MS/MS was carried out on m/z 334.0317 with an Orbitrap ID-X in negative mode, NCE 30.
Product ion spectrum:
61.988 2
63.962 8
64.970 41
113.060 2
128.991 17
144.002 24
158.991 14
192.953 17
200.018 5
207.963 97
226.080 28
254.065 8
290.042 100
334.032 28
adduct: [M-H]-
formula: C13H15ClFNO4S
smiles: OC(=O)CCC1CCCN1S(=O)(=O)c1cc(F)ccc1Cl
